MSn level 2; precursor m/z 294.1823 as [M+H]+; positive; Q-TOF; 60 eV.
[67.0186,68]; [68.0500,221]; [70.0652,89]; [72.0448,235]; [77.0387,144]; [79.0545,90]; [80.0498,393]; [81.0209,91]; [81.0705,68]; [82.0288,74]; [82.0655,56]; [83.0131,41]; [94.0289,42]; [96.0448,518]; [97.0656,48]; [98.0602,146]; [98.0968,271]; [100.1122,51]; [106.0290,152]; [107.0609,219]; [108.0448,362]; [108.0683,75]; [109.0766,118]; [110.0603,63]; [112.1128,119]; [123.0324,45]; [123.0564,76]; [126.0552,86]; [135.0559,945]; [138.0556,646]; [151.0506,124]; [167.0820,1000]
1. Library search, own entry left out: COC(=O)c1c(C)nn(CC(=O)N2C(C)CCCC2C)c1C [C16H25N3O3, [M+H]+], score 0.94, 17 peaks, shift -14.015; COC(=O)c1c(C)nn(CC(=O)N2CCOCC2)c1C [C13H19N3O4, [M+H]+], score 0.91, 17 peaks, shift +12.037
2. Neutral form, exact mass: 293.1739
3. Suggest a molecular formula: C15H23N3O3
4. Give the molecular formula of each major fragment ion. 167.0820 C8H11N2O2+, 138.0556 C7H8NO2+, 135.0559 C7H7N2O+, 96.0448 C5H6NO+, 80.0498 C5H6N+
5. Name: methyl 3,5-dimethyl-1-[2-(2-methylpiperidin-1-yl)-2-oxoethyl]-1H-pyrazole-4-carboxylate
6. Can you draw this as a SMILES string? COC(=O)c1c(C)nn(CC(=O)N2CCCCC2C)c1C
